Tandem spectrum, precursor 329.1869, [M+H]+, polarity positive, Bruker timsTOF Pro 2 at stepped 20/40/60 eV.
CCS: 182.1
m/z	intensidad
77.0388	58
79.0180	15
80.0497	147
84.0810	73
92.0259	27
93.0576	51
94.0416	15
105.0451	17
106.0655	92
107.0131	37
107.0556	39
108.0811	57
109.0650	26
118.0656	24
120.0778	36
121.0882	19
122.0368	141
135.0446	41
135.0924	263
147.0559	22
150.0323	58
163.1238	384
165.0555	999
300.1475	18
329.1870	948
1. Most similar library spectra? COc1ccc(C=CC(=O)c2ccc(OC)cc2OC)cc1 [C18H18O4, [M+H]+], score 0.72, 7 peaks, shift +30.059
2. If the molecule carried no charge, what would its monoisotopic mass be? 328.1787
3. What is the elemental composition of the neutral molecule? C19H24N2O3
4. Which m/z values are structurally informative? 135.0446 = methylenedioxybenzyl or methoxybenzoyl, 77.0388 = phenyl
5. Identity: N-ethyl-2,4-dimethoxy-N-[1-(pyridin-4-yl)propyl]benzamide
6. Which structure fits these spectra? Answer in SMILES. CCC(c1ccncc1)N(CC)C(=O)c1ccc(OC)cc1OC
